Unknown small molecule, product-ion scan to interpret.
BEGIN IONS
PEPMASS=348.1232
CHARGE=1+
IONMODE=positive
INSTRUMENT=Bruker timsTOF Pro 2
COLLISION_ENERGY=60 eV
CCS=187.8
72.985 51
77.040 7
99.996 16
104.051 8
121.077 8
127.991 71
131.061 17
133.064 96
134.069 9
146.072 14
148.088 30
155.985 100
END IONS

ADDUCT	[M+H]+
NEUTRAL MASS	347.1149
PRECURSOR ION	C16H19ClN5O2+
FRAGMENTS	155.985 C6H3ClNO2+, 146.072 C8H8N3+, 131.061 C8H7N2+, 127.991 C5H3ClNO+, 99.996 C4H3ClN+
FORMULA	C16H18ClN5O2
RDBE	10
GROUPS	amide; aniline nitrogen; pyridine; pyrrolidine; aryl chloride
SMILES	CCOc1ncc(C(=O)N2CCCC2c2ccc(N)nn2)cc1Cl
